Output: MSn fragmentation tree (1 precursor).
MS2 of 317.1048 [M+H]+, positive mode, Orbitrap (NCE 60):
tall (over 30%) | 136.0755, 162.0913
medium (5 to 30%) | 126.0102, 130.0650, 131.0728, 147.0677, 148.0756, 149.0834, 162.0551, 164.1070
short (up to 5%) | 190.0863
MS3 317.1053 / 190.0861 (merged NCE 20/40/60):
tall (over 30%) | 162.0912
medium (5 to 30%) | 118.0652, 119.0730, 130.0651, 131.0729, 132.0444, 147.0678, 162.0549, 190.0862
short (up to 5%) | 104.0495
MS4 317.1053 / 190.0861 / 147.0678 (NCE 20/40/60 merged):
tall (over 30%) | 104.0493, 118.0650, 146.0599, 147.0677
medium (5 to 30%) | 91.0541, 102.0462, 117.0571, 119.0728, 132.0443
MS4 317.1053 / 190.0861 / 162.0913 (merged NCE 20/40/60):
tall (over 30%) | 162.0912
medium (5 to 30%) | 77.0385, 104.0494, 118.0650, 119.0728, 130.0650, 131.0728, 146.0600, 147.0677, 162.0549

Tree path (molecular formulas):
C17H18ClN2O2+, minus C6H6ClN gives C11H12NO2+, minus C2H3O gives C9H9NO+
C17H18ClN2O2+, minus C6H6ClN gives C11H12NO2+, minus CO gives C10H12NO+
1. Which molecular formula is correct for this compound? C17H17ClN2O2
2. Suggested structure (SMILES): COc1ccc2c(c1)CCCN2C(=O)Nc1ccc(Cl)cc1
